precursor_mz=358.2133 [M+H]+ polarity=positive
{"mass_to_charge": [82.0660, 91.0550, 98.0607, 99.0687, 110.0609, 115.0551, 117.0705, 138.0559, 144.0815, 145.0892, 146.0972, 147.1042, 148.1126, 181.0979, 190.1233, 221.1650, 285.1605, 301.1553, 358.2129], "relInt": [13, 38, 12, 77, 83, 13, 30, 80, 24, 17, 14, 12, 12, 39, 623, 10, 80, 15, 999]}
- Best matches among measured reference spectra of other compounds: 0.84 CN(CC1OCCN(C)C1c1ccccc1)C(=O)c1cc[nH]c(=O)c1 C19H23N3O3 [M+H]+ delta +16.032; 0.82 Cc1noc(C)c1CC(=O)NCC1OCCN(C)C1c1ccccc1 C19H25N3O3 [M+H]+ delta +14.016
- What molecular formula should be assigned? C20H27N3O3
- Parent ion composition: C20H28N3O3+
- Which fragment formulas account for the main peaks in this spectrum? 285.1605 C17H21N2O2+; 190.1233 C12H16NO+; 138.0559 C7H8NO2+; 110.0609 C6H8NO+; 99.0687 C5H9NO+
- What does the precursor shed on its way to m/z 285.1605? C3H7NO
- RDBE: 9
- Inferred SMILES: Cc1noc(C)c1CC(=O)N(C)CC1OCCN(C)C1c1ccccc1
- Instrument: Bruker timsTOF Pro 2
- Which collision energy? 20/40/60 eV combined
- Collision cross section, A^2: 178.7
